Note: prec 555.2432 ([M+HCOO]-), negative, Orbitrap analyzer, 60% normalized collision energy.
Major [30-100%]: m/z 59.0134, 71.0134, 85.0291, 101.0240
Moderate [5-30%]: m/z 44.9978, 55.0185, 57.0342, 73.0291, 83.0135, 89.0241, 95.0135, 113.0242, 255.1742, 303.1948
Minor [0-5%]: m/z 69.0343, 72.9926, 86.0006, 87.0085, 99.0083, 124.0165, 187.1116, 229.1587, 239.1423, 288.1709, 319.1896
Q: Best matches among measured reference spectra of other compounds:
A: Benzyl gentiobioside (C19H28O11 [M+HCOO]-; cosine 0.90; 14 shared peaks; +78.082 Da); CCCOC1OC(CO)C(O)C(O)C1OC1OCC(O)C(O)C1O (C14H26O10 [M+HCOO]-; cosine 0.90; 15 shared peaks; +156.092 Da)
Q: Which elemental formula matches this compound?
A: C26H38O10
Q: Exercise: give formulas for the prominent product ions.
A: 85.0291 C4H5O2-; 71.0134 C3H3O2-; 59.0134 C2H3O2-
Q: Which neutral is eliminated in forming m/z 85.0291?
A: C23H34O10
Q: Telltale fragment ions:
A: 113.0242 = hexuronic-acid or hexose ring fragment, 59.0134 = acetate or sugar cross-ring ion
Q: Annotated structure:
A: C=C1CCC2C(C)(COC3OC(CO)C(O)C(O)C3O)C(O)CCC2(C)C1C(=O)CC1=CCOC1=O
